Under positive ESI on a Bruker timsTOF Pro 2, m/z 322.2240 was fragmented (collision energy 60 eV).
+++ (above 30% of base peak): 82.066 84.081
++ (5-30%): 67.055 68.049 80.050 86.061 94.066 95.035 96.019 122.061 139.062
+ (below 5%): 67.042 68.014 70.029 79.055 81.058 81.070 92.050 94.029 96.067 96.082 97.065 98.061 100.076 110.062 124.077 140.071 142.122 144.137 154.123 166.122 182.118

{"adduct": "[M+H]+", "formula": "C16H27N5O2", "groups": "amide; secondary amine; piperidine; morpholine", "smiles": "CC(C)CC1COCCN1C(=O)c1cn(C2CCNCC2)nn1", "name": "3-(2-methylpropyl)-4-[1-(piperidin-4-yl)-1H-1,2,3-triazole-4-carbonyl]morpholine"}
